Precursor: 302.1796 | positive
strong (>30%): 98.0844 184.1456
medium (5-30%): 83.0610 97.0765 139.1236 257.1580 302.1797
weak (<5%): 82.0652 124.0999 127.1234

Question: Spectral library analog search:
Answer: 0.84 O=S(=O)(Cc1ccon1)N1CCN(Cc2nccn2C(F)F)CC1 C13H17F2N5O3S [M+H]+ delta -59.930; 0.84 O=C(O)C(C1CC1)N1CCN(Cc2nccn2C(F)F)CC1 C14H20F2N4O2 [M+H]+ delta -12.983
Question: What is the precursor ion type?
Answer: [M+H]+
Question: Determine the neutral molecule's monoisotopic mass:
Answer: 301.1714
Question: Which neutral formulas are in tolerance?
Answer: C10H22F3N5O2 (-0.8 ppm), C13H21F2N5O (+3.0 ppm), C16H20FN5 (+6.8 ppm), C10H25F2N5OS (-8.2 ppm), C12H23N5O4 (-8.9 ppm); 12 CHNOPSFCl formulas within 10 ppm
Question: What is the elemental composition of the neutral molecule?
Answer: C13H21F2N5O
Question: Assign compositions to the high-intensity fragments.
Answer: 184.1456 C9H18N3O+; 139.1236 C8H15N2+; 98.0844 C5H10N2+; 97.0765 C5H9N2+; 83.0610 C4H7N2+
Question: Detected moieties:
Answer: amide; tertiary amine; piperazine; imidazole
Question: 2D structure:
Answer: CCC(C(N)=O)N1CCN(Cc2nccn2C(F)F)CC1
Question: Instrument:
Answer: Bruker timsTOF Pro 2
Question: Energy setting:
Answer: 20/40/60 eV combined
Question: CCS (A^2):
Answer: 164.8
